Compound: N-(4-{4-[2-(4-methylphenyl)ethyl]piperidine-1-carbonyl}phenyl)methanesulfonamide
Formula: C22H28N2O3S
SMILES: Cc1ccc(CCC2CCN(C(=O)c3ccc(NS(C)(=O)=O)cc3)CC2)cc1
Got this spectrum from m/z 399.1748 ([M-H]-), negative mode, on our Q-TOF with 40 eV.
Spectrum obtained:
mz,int,label
321.198,100.0,C21H25N2O-
399.176,71.1,C22H27N2O3S-
320.191,52.6,C21H24N2O-
319.182,5.9,C21H23N2O-
76.971,3.9,CHO2S-
Collision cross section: 218.1
